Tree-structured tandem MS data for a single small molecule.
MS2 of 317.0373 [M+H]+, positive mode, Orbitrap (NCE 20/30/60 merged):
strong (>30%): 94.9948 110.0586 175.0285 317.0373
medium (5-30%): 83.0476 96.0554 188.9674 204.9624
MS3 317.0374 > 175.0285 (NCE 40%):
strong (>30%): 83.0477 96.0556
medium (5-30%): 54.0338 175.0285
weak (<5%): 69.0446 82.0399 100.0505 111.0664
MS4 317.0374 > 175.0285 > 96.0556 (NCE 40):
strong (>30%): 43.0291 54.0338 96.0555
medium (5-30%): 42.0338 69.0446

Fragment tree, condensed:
C10H13N4O4S2+ -(C6H6O2S)-> C4H7N4O2S+ -(HNO2S)-> C4H6N3+
Predicted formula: C10H12N4O4S2
Give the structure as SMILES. c1(S(=O)(=O)NCCc2ncn[nH]2)cc(C)c(C(=O)O)s1
